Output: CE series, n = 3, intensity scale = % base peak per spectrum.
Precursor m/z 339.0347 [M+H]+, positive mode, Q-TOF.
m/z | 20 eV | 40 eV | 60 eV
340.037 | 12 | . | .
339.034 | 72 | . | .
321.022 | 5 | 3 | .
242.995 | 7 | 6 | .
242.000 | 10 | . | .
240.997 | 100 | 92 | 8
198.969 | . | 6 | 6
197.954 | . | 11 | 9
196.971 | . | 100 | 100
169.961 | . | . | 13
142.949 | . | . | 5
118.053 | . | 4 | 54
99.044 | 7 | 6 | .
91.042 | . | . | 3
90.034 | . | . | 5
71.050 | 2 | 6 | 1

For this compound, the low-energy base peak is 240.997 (C9H10BrN2O+) and the high-energy base peak is 196.971 (C7H6BrN2+).
What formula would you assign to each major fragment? 240.997 C9H10BrN2O+, 197.954 C7H5BrNO+, 196.971 C7H6BrN2+, 169.961 C6H5BrN+. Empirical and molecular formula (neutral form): C14H15BrN2O3. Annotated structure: O=C(Nc1cc(Br)ccc1C1=NCCO1)C1CCOC1.
